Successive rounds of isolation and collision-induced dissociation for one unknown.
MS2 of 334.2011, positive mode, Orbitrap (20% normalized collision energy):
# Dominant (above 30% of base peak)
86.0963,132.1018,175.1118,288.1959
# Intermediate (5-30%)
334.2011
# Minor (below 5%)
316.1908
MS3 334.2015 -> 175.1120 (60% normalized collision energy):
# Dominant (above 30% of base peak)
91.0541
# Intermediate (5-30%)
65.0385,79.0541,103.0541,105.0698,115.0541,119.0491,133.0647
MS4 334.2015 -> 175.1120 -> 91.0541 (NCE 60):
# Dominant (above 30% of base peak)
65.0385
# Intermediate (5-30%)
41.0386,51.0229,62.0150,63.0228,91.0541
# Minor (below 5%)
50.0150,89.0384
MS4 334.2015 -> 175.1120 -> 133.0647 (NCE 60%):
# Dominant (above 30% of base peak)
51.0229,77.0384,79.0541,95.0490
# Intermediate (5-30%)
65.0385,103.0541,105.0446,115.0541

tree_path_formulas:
C19H28NO4+ -(C7H13NO3)-> C12H15O+ -(C5H8O)-> C7H7+
C19H28NO4+ -(C7H13NO3)-> C12H15O+ -(C3H6)-> C9H9O+
adduct	[M+H]+
formula	C19H27NO4
class	Carboxylic acids and derivatives
smiles	OC(=O)C(NC(=O)Cc1ccc2c(c1)CCC(C)(C)O2)C(C)CC
